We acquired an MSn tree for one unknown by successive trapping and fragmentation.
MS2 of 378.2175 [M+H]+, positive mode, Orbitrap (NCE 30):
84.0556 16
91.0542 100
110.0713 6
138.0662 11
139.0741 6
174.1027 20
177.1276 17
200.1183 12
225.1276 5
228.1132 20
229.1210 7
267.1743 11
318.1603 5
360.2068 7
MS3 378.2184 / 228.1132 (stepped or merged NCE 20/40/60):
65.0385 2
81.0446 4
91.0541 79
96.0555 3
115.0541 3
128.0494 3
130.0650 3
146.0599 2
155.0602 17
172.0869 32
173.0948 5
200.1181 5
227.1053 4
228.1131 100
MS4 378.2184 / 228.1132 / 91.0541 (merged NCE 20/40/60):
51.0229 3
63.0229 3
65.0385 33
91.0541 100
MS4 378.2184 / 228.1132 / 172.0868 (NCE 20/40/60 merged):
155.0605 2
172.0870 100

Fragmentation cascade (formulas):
C23H28N3O2+, minus C10H14O gives C13H14N3O+, minus C6H7N3O gives C7H7+
C23H28N3O2+, minus C10H14O gives C13H14N3O+, minus C3H4O gives C10H10N3+
Q: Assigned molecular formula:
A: C23H27N3O2
Q: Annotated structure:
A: Cc1ccc(C(C)C)c(OC(C)C(=O)Nc2ccnn2Cc2ccccc2)c1
